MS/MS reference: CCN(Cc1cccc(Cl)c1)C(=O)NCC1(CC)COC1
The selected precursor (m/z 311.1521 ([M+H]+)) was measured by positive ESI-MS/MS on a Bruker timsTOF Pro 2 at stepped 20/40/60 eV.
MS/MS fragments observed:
311.1527	43	C16H24ClN2O2+
196.0527	5	C10H11ClNO+
125.0158	100	C7H6Cl+
99.0000	3
89.0391	6	C7H5+
CCS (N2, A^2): 171.4
